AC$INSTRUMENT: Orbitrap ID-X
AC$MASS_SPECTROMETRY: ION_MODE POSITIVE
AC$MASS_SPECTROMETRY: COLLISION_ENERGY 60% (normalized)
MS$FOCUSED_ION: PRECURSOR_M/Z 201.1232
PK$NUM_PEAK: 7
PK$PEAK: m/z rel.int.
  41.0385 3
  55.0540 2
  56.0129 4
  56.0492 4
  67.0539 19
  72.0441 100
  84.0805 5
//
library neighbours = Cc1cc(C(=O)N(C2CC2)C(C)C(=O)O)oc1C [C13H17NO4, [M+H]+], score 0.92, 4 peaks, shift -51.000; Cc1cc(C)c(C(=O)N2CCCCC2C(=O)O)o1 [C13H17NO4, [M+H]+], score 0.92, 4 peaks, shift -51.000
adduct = [M+H]+
neutral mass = 200.1161
formula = C9H16N2O3
precursor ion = C9H17N2O3+
groups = carboxylic acid; urea; piperidine
smiles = CN(C)C(=O)N1CCC(C(=O)O)CC1
name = 1-(dimethylcarbamoyl)piperidine-4-carboxylic acid
